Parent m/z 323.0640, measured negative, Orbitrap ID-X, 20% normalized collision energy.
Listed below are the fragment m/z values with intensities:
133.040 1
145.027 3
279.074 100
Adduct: [M-H]-
Formula: C15H11F3N2O3
Class: Trifluoromethylbenzenes
Smiles: Cc1cccc(NC(=O)c2ccc(C(F)(F)F)cc2C(=O)O)n1
Name: 2-((6-Methylpyridin-2-yl)carbamoyl)-5-(trifluoromethyl)benzoic acid
